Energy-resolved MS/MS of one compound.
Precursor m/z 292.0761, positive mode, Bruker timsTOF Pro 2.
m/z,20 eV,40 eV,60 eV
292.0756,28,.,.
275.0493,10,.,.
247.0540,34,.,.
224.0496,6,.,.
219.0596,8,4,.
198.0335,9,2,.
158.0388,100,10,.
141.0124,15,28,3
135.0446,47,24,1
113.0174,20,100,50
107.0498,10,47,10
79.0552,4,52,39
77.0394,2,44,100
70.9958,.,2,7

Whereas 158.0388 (C5H8N3OS+) is the most intense fragment under gentle conditions, 77.0394 (C6H5+) prevails under harsh ones.
1. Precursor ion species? [M+H]+
2. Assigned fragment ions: 247.0540 C12H11N2O2S+, 158.0388 C5H8N3OS+, 141.0124 C5H5N2OS+, 135.0446 C8H7O2+, 113.0174 C4H5N2S+, 107.0498 C7H7O+, 79.0552 C6H7+, 77.0394 C6H5+
3. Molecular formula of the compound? C13H13N3O3S
4. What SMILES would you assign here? NC(=O)Cc1csc(NC(=O)C2CC2c2ccco2)n1
